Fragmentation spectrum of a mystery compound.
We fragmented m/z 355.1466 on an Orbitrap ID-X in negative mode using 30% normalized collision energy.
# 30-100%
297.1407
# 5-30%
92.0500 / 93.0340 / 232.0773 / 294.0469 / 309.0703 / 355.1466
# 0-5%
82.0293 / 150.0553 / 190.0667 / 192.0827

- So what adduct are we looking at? [M-H]-
- Chemical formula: C20H21FN2O3
- Canonical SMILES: O=C(COc1ccccc1)NCC1CC(=O)N(Cc2ccc(F)cc2)C1
